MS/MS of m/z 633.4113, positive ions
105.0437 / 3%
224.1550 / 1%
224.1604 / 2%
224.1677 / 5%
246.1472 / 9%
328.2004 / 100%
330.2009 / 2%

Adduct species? [2M+Na]+. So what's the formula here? C17H27N3O2. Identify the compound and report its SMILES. CC(C)CC1CCCCN1C(=O)CCc1nc(C2CC2)no1. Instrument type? Bruker timsTOF Pro 2. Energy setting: 60 eV. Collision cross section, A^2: 252.5.
